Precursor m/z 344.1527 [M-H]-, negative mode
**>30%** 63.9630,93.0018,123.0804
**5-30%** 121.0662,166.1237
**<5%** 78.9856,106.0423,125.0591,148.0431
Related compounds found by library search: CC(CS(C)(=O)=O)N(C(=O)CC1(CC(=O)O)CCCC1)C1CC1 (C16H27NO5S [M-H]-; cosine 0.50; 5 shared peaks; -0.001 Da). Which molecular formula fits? C16H27NO5S. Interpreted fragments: 123.0804 C8H11O-; 93.0018 C2H5O2S-; 63.9630 O2S-. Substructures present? carboxylic acid, amide, sulfone, piperidine. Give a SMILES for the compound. CCS(=O)(=O)C1CCN(C(=O)CC2(CC(=O)O)CCCC2)CC1. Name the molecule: 2-(1-{2-[4-(ethanesulfonyl)piperidin-1-yl]-2-oxoethyl}cyclopentyl)acetic acid. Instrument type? Bruker timsTOF Pro 2. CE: 60 eV. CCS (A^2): 177.4.
